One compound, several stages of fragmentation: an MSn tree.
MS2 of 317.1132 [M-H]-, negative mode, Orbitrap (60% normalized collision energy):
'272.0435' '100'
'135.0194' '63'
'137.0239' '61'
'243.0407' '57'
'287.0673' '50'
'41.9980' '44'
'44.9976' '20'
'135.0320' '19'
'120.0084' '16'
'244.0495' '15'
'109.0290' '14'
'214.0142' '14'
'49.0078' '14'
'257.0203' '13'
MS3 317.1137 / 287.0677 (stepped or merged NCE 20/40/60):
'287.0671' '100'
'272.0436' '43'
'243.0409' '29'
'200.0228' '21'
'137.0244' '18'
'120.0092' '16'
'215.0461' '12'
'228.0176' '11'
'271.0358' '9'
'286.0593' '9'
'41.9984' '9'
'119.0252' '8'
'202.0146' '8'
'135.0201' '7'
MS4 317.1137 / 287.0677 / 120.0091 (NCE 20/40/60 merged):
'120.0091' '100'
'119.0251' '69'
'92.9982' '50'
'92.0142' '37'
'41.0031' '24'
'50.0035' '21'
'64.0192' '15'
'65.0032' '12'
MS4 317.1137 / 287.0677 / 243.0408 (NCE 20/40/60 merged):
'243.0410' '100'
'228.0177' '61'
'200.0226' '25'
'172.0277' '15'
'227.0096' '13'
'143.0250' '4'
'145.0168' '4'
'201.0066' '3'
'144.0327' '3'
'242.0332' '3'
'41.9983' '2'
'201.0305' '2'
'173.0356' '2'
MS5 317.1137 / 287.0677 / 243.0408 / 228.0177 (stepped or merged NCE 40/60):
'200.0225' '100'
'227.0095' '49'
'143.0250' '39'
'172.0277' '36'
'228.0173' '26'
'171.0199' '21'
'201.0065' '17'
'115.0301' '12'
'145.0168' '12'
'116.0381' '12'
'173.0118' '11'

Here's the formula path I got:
C16H17N2O5-, minus C2H6 gives C14H11N2O5-, minus C8H9NO3 gives C6H2NO2-
C16H17N2O5-, minus C2H6 gives C14H11N2O5-, minus C2H4O gives C12H7N2O4-, minus CH3 gives C11H4N2O4-
What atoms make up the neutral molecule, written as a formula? C16H18N2O5
Connectivity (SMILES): COc1ccc(NC(=O)c2cc(OC)c(OC)c(OC)c2)cn1
